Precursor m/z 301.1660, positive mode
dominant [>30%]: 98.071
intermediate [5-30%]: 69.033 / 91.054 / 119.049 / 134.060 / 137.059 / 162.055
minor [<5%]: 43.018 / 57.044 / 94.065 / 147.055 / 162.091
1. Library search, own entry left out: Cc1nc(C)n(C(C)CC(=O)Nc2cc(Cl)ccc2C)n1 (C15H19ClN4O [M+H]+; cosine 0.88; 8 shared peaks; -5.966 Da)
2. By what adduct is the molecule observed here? [M+H]+
3. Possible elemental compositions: C16H20N4O2 (+0.3 ppm), C16H28OS2 (+1.9 ppm), C11H21ClN8 (+3.2 ppm); 13 CHNOPSFCl formulas within 5 ppm
4. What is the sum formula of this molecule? C16H20N4O2
5. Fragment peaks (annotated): 134.060 C8H8NO+, 98.071 C4H8N3+, 91.054 C7H7+
6. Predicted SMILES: Cc1nc(C)nn1C(C)CC(=O)Nc1cccc(C(C)=O)c1
7. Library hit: N-(3-acetylphenyl)-3-(3,5-dimethyl-1H-1,2,4-triazol-1-yl)butanamide
8. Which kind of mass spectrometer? Orbitrap ID-X
9. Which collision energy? NCE 60%
